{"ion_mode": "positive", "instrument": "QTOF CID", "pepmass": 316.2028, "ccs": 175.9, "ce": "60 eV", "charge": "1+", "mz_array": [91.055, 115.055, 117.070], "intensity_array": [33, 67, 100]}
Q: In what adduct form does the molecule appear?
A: [M+H]+
Q: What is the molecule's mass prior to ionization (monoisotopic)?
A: 315.1947
Q: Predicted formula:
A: C18H25N3O2
Q: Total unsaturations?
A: 8
Q: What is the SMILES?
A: CCCc1nc(CN(CCCO)C2CCc3ccccc32)no1
